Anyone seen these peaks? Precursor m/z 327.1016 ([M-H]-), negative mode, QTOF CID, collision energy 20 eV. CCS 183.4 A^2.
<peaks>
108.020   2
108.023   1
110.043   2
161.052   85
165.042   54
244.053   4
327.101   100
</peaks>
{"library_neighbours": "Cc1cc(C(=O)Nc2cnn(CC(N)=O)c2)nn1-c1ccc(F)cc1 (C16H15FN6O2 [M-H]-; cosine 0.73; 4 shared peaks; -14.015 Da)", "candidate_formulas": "C15H13FN6O2 (+1.4 ppm), C11H18F2N2O7 (+2.0 ppm), C14H17F5O3 (-2.8 ppm), C7H17F5N6OS (-4.9 ppm); 67 CHNOPSFCl formulas within 10 ppm", "formula": "C15H13FN6O2", "groups": "amide; benzene ring; pyrazole; aryl fluoride", "smiles": "O=C(CNC(=O)c1ccn(-c2cccc(F)c2)n1)Nc1cn[nH]c1"}
